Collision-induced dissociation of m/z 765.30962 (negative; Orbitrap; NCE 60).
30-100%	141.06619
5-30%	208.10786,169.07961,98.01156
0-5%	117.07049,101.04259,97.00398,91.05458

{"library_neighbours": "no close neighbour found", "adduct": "[M+HCOO]-", "neutral_mass": "720.3128", "formula": "C37H48N6O5S2", "fragments": "169.07961 C8H13N2S-, 141.06619 C6H9N2O2-", "class": "Organic acids and derivatives > Carboxylic acids and derivatives > Amino acids, peptides, and analogues", "name": "ritonavir", "smiles": "CC(C)c1nc(CN(C)C(=O)NC(C(=O)NC(Cc2ccccc2)CC(O)C(Cc2ccccc2)NC(=O)OCc2cncs2)C(C)C)cs1"}
